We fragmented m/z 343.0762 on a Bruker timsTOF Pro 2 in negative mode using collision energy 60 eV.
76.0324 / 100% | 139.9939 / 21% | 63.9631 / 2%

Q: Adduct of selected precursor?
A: [M-H]-
Q: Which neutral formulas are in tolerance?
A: C17H16N2O4S (+1.2 ppm), C10H19ClFN4O4P (+5.3 ppm), C9H21ClN6O2S2 (-6.2 ppm); 100 CHNOPSFCl formulas within 10 ppm
Q: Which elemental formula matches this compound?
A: C17H16N2O4S
Q: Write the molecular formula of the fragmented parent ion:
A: C17H15N2O4S-
Q: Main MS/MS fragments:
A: 139.9939 C6H4O2S-; 76.0324 C6H4-
Q: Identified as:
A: 4-[(2-cyanoethyl)(4-methylphenyl)sulfamoyl]benzoic acid
Q: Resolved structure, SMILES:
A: N(CCC#N)(c1ccc(C)cc1)S(=O)(=O)c1ccc(C(=O)O)cc1
